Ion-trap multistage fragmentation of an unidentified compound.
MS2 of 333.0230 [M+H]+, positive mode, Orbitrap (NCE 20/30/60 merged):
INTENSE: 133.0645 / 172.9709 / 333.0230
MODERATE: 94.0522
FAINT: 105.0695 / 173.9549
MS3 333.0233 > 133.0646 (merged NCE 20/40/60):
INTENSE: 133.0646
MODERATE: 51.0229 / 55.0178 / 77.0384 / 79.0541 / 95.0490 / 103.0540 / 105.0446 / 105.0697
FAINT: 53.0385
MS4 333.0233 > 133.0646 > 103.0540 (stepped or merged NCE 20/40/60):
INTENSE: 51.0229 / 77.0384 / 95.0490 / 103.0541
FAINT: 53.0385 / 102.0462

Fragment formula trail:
C15H14BrN2O2+ -(C6H5BrN2O)-> C9H9O+ -(CH2O)-> C8H7+
{"formula": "C15H13BrN2O2", "smiles": "O=C(Cc1ccc2c(c1)CCO2)Nc1ccc(Br)cn1"}
